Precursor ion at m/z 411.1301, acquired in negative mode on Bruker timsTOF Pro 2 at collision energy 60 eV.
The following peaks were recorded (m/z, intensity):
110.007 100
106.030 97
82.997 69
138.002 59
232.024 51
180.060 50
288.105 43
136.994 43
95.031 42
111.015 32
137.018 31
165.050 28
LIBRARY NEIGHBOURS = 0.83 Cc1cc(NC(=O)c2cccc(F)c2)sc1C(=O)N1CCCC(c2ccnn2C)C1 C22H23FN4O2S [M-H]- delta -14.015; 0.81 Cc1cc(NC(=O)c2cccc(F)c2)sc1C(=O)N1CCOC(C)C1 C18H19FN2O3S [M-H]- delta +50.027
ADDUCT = [M-H]-
NEUTRAL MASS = 412.1369
FORMULA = C21H21FN4O2S
FRAGMENTS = 232.024 C12H7FNOS-, 138.002 C6H4NOS-, 110.007 C5H4NS-
SMILES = Cc1cc(NC(=O)c2cccc(F)c2)sc1C(=O)N1CCC(c2nccn2C)C1
